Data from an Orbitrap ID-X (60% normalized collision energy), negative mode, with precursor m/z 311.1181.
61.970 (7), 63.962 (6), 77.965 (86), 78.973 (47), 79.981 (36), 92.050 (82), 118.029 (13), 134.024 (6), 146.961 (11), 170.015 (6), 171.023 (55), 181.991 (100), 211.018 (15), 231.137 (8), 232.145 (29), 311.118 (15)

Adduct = [M-H]-
Formula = C13H20N4O3S
Fragments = 181.991 C7H4NO3S-, 171.023 C6H7N2O2S-, 92.050 C6H6N-, 78.973 HNO2S-, 77.965 NO2S-
Smiles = CN1CCN(CC(=O)Nc2ccc(S(N)(=O)=O)cc2)CC1
